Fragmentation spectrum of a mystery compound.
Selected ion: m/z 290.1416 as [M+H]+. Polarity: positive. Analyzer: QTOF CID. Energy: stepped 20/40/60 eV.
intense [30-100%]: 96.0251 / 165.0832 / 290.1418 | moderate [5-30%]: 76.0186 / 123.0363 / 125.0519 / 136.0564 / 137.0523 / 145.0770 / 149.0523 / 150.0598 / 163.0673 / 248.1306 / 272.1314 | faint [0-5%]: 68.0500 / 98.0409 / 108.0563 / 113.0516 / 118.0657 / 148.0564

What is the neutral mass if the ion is [M+H]+? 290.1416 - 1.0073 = 289.1343 Da.
My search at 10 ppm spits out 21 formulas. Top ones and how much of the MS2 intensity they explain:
C14H16FN5O +1.5 ppm, 100%
C13H23NO4S -1.6 ppm, 88%
C12H21FN3O2P -4.2 ppm, 88%
C9H19N7O2S +7.7 ppm, 95%
m/z 113.0516: C5H6FN2+ (C14H16FN5O); unassigned (C9H19N7O2S).
With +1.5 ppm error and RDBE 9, C14H16FN5O fits the fragments better than the alternatives.
Peak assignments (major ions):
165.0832 C9H10FN2+, loss of C5H7N3O
163.0673 C9H8FN2+, loss of C5H9N3O
150.0598 C8H7FN2+, loss of C6H10N3O
149.0523 C8H6FN2+, loss of C6H11N3O
137.0523 C7H6FN2+, loss of C7H11N3O
123.0363 C6H4FN2+, loss of C8H13N3O
96.0251 C5H3FN+, loss of C9H14N4O
Identified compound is N-{1-[1-(3-fluoropyridin-2-yl)pyrrolidin-3-yl]-1H-pyrazol-3-yl}acetamide; C14H16FN5O; CC(=O)Nc1ccn(C2CCN(c3ncccc3F)C2)n1
Mirror-image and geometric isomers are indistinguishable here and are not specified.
